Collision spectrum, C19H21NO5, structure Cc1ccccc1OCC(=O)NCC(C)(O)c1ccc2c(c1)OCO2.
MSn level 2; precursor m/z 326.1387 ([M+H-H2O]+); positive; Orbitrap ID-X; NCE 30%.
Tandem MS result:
  219.0893;11
  190.0863;68
  178.0864;46
  173.0598;11
  160.0757;11
  149.0596;82
  131.0491;11
  121.0647;100
